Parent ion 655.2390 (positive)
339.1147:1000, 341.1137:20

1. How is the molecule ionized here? [2M+Na]+
2. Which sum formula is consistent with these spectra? C17H20N2O2S
3. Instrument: Bruker timsTOF Pro 2
4. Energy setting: 60 eV
5. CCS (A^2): 264.3
